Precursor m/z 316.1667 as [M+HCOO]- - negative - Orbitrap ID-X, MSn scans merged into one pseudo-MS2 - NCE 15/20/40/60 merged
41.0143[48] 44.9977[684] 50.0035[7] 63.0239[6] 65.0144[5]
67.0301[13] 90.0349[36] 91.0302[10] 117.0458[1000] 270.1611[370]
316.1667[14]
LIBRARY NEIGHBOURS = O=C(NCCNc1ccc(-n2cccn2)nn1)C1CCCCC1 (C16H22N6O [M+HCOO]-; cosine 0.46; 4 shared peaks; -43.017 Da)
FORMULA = C16H21N3O
SMILES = CC1(C)CCC(NC(=O)c2ccc3cncn3c2)CC1
